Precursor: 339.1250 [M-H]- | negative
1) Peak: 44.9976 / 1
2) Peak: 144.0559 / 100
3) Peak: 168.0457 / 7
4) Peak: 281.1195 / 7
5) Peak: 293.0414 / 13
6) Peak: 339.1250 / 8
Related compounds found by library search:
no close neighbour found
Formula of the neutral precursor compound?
C18H17FN4O2
Double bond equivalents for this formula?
12
Structure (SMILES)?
O=C(COc1ccc(F)cc1)NCCn1cc(-c2ccncc2)cn1
Name:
2-(4-fluorophenoxy)-N-{2-[4-(pyridin-4-yl)-1H-pyrazol-1-yl]ethyl}acetamide
Which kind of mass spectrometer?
Orbitrap ID-X
Energy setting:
NCE 15%
